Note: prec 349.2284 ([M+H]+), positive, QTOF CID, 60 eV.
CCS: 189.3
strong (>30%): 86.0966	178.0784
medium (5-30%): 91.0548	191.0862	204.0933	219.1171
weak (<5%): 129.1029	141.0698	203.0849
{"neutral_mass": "348.2202", "precursor_ion": "C23H29N2O+", "fragments": "204.0933 C16H12+; 191.0862 C15H11+; 178.0784 C14H10+; 91.0548 C7H7+; 86.0966 C5H12N+", "diagnostic_ions": "91.0548 = benzyl/tropylium", "formula": "C23H28N2O", "rdbe": "11", "groups": "amide, tertiary amine, benzene ring", "smiles": "N(CC1CC2c3ccccc3C1c1ccccc12)C(=O)CN(C)C(C)C"}
